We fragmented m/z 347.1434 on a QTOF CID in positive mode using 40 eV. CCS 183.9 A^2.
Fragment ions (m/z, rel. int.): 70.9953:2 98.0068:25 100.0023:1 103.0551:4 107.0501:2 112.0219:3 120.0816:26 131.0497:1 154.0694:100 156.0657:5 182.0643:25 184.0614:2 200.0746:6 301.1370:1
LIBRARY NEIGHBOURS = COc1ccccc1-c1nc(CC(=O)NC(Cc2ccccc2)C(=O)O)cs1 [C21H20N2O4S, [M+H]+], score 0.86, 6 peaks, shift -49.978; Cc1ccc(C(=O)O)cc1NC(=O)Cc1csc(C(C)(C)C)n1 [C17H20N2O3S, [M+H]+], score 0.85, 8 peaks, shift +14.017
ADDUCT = [M+H]+
NEUTRAL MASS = 346.1351
CANDIDATE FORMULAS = C18H22N2O3S (+2.9 ppm), C17H24ClFO4 (+4.1 ppm), C16H24FO5P (+4.6 ppm); 79 CHNOPSFCl formulas within 10 ppm
FORMULA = C18H22N2O3S
FRAGMENTS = 182.0643 C9H12NOS+; 154.0694 C8H12NS+; 120.0816 C8H10N+; 103.0551 C8H7+; 98.0068 C4H4NS+
SMILES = CC(C)(C)c1nc(CC(=O)NC(Cc2ccccc2)C(=O)O)cs1
